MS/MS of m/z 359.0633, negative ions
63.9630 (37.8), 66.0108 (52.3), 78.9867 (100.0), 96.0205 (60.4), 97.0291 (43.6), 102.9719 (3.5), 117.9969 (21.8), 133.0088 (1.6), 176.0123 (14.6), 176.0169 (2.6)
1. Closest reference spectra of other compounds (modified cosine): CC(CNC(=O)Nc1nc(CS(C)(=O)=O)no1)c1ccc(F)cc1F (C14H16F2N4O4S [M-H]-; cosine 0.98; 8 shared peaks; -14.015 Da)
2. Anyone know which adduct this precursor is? [M-H]-
3. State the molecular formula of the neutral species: C13H14F2N4O4S
4. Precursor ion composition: C13H13F2N4O4S-
5. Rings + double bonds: 8
6. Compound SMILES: CS(=O)(=O)Cc1noc(NC(=O)NCCc2cc(F)ccc2F)n1
7. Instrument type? Bruker timsTOF Pro 2
8. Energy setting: 60 eV
9. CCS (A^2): 177.6
